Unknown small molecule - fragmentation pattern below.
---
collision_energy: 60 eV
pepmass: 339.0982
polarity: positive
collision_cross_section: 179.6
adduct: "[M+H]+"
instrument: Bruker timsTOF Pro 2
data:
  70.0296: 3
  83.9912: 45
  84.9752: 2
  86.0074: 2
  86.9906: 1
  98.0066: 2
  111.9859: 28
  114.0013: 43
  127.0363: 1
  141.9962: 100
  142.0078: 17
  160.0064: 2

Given [M+H]+, one obtains M = 339.0982 - 1.0073 = 338.0909 Da.
Accurate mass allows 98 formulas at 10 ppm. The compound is C16H16F2N2O2S (+2.6 ppm, 9 rings plus double bonds).
Working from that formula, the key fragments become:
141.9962 C5H4NO2S+, loss of C11H13F2N
114.0013 C4H4NOS+, loss of C12H13F2NO
Fragment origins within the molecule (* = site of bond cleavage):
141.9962 *C(=O)c1csc(CO)n1
114.0013 *c1csc(CO)n1
Compound: O=C(c1csc(CO)n1)N1CCC(c2ccc(F)c(F)c2)CC1; Formula: C16H16F2N2O2S
